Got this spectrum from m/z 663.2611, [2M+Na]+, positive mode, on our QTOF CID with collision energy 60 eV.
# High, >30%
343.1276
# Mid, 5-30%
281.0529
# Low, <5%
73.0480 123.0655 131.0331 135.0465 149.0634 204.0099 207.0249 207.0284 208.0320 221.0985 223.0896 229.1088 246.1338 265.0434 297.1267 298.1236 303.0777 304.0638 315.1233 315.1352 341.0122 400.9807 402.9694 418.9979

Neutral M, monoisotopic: 320.1372
Determine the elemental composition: C16H20N2O5
Product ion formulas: 343.1276 C16H20N2NaO5+; 281.0529 C13H10N2NaO4+
What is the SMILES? C(NC(=O)CN1CCCCC(O)C1=O)c1cccc2c1OCO2
